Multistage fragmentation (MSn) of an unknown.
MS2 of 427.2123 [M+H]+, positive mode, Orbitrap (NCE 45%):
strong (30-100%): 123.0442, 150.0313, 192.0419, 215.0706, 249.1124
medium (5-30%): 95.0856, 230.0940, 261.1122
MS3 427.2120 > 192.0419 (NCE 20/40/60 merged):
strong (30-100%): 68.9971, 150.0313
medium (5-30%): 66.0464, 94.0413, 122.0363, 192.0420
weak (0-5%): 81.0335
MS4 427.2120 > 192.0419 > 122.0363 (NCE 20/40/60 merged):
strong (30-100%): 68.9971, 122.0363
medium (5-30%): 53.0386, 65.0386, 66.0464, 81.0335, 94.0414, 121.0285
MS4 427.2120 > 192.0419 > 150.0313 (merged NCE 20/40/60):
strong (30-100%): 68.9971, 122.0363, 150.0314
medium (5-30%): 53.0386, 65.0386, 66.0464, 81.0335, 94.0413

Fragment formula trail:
C25H31O6+ -(C15H23O2)-> C10H8O4+ -(C3H2O2)-> C7H6O2+
C25H31O6+ -(C15H23O2)-> C10H8O4+ -(C2H2O)-> C8H6O3+
{"formula": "C25H30O6", "class": "Phenylpropanoids and polyketides / Isocoumarins and derivatives", "smiles": "CCCCCc1cc2cc(O)cc(Oc3c(O)cc(O)cc3CCCCC)c2c(=O)o1", "name": "8-(2,4-dihydroxy-6-pentylphenoxy)-6-hydroxy-3-pentyl-1H-isochromen-1-one"}
